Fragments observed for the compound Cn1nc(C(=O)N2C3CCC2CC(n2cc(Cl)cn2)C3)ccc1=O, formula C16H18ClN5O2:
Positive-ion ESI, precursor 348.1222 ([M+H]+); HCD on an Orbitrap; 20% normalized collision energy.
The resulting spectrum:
93.0694   0.08 [C7H9+]
110.0960   0.06 [C7H12N+]
137.0348   0.04 [C6H5N2O2+]
154.0607   0.10 [C6H8N3O2+]
155.0446   0.08
246.1237   1.00 [C13H16N3O2+]
348.1224   0.38 [C16H19ClN5O2+]
